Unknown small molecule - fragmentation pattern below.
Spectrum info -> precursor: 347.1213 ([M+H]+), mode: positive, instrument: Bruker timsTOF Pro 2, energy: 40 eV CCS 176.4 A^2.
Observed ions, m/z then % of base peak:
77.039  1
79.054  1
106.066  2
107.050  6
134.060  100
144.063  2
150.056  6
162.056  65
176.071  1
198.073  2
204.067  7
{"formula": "C18H16F2N2O3", "smiles": "CN(C(=O)CCN1C(=O)COc2ccccc21)c1cc(F)ccc1F"}
